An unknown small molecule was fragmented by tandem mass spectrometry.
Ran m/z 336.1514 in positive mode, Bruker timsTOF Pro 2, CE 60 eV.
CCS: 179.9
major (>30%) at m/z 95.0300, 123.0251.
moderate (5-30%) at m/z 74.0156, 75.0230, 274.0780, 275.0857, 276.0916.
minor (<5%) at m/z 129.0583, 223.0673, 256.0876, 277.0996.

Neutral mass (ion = [M+H]+): 336.1514 - 1.0073 = 335.1441 Da.
45 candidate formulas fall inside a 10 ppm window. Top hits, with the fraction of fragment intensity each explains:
C20H18FN3O +2.2 ppm, 97%
C10H16F3N9O +3.4 ppm, 97%
C12H22FN5O3S +4.1 ppm, 97%
Candidates C20H18FN3O and C10H16F3N9O explain the spectrum equally; C20H18FN3O is correct (+2.2 ppm, RDBE 13).
Product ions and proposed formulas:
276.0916 C17H11FN3+, loss of C3H8O
274.0780 C17H9FN3+, loss of C3H10O
123.0251 C7H4FO+, loss of C13H15N3
95.0300 C6H4F+, loss of C14H15N3O
75.0230 C6H3+, loss of C14H16FN3O
Annotation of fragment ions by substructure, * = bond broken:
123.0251 *C(=O)c1ccc(F)cc1
95.0300 *c1ccc(F)cc1
Formula C20H18FN3O - structure O=C(Nc1ccccc1-c1ncc2n1CCCC2)c1ccc(F)cc1.
